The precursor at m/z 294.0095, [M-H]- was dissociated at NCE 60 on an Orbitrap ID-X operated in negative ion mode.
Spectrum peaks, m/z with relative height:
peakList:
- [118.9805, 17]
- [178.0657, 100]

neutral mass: 295.0167
formula: C14H11Cl2NO2
class: Benzene and substituted derivatives / Halobenzenes
smiles: O=C(O)Cc1ccccc1Nc1c(Cl)cccc1Cl
name: diclofenac
